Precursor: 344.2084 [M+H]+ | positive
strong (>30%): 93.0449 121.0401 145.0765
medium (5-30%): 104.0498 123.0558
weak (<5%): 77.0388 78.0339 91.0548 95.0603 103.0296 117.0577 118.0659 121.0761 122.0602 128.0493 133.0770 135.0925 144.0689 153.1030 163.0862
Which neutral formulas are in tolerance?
C10H27ClFN9O (0.0 ppm), C18H25N5O2 (+0.9 ppm), C15H26FN5O3 (-2.5 ppm), C10H26FN7O5 (+9.3 ppm); 28 CHNOPSFCl formulas within 10 ppm
Deduce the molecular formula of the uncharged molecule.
C18H25N5O2
Which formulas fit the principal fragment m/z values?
153.1030 C8H13N2O+; 145.0765 C9H9N2+; 123.0558 C6H7N2O+; 121.0401 C6H5N2O+; 104.0498 C7H6N+; 103.0296 C6H3N2+; 93.0449 C5H5N2+; 78.0339 C5H4N+
Compute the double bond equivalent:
9
What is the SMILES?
CC(C)Nc1ncccc1C(=O)N1CC(CO)C(c2cnn(C)c2)C1
Which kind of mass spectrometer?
Bruker timsTOF Pro 2
Energy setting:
60 eV
Collision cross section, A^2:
187.6
